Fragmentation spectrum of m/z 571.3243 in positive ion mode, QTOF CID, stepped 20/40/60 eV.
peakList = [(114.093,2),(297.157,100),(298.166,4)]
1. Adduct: [2M+Na]+
2. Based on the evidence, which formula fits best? C16H22N2O2
3. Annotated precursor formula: C32H44N4NaO4+
4. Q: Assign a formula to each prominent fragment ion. 297.157 C16H22N2NaO2+
5. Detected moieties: amide; tertiary amine; benzene ring; morpholine
6. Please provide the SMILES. CN1CCOC(CNC(=O)C2Cc3ccccc3C2)C1
